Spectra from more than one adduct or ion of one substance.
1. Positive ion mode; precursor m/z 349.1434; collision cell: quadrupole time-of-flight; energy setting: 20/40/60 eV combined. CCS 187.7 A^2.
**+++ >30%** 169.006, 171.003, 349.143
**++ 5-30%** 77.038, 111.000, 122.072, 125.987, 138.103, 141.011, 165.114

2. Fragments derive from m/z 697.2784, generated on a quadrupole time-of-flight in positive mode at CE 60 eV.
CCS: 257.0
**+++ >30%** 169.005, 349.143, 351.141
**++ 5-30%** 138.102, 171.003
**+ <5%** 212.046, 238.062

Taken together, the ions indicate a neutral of 348.1361 from 349.1434 as [M+H]+; 348.1356 from 697.2784 as [2M+H]+.
- What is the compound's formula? C17H21ClN4O2
- Which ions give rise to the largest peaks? from the [2M+H]+ precursor, 349.143 C17H22ClN4O2+; 169.005 C8H6ClO2+; 138.102 C7H12N3+
- Structure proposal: n1nc2n(c1C(C)C)CCN(C(=O)c1ccc(OC)c(Cl)c1)C2C
